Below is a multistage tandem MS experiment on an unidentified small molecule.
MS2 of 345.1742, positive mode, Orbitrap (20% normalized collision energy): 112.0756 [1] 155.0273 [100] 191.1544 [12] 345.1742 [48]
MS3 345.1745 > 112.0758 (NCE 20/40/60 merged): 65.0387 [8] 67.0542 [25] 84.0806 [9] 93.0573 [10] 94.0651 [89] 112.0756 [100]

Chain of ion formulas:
C18H25N4OS+ -(C12H15N3S)-> C6H10NO+
{"adduct": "[M+H]+", "formula": "C18H24N4OS", "smiles": "CCNc1ncc(C(=O)N2CCN(c3ccccc3)CC2CC)s1"}
